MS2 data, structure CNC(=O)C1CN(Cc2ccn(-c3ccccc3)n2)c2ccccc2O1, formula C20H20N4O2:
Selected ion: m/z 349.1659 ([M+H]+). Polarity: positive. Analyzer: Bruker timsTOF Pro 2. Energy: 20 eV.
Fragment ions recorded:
157.0760=1000;
161.1179=53;
165.0698=48;
214.0996=122;
349.1687=514
Collision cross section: 177.9
